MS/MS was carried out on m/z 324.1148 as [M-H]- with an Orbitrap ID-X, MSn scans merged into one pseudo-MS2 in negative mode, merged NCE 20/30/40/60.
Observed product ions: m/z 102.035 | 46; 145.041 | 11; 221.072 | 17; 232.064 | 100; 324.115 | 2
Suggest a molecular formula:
C21H15N3O
Report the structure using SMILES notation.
N#Cc1ccc(C=Nc2ccccc2C(=O)Nc2ccccc2)cc1
Library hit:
2-[(4-cyanobenzylidene)amino]-N-phenylbenzamide
